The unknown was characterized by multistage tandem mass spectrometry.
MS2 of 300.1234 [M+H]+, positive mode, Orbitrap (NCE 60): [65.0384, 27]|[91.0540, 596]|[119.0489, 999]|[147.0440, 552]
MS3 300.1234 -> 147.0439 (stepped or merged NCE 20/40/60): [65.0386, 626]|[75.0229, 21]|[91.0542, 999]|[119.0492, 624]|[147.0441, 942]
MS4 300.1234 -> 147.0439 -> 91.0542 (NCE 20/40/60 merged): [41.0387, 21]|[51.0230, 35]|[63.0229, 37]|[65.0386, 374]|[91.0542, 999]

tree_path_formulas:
C17H18NO4+ -(C8H11NO2)-> C9H7O2+ -(C2O2)-> C7H7+
From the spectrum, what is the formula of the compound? C17H17NO4
Canonical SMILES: O=C(C=Cc1ccc(O)cc1)NCC(O)c1ccc(O)cc1
What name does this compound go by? N-trans-p-Coumaroyloctopamine
Occurrence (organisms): Solanum melongena
